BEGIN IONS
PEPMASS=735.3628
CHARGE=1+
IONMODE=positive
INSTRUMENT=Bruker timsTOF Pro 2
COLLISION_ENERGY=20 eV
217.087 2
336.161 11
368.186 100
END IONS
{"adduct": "[2M+H]+", "formula": "C22H25NO4", "fragments": "368.186 C22H26NO4+; 336.161 C21H22NO3+", "smiles": "COCc1ccc(CNC(=O)C2CC23CCOc2ccc(OC)cc23)cc1"}
